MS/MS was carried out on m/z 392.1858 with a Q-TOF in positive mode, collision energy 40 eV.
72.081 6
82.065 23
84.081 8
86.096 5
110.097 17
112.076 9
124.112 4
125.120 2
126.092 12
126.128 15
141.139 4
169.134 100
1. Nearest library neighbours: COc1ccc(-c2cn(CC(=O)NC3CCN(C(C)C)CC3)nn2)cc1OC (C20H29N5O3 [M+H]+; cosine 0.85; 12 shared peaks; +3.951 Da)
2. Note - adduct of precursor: [M+H]+
3. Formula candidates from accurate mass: C17H31ClN3O3P (-1.6 ppm), C19H26ClN5O2 (+2.6 ppm), C19H34ClNOS2 (+3.8 ppm), C15H28F3NO7 (-8.3 ppm); 89 CHNOPSFCl formulas within 10 ppm
4. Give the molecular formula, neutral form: C19H26ClN5O2
5. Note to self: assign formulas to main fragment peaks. 169.134 C9H17N2O+; 126.128 C8H16N+; 126.092 C7H12NO+; 112.076 C6H10NO+; 110.097 C7H12N+; 84.081 C5H10N+; 82.065 C5H8N+; 72.081 C4H10N+
6. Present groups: amide, methoxy, tertiary amine, benzene ring, piperidine, aryl chloride
7. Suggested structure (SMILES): COc1ccc(Cl)c(-c2cn(CC(=O)NC3CCN(C(C)C)CC3)nn2)c1
